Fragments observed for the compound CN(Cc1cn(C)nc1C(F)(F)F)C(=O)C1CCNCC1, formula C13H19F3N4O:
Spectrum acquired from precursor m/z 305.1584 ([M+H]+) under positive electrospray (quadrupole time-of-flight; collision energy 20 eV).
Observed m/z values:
strong (>30%): 112.0766 [C6H10NO+] 194.0907 [C7H11F3N3+] 305.1589 [C13H20F3N4O+]
medium (5-30%): 163.0488 [C6H6F3N2+]
weak (<5%): 84.0818 [C5H10N+] 141.1031 [C7H13N2O+]
